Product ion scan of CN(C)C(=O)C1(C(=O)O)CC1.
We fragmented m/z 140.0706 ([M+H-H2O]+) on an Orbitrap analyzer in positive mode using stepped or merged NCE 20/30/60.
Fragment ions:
**> 30 %** 72.044
**5–30 %** 44.049	97.028	140.070
**≤ 5 %** 55.054	56.013	96.080
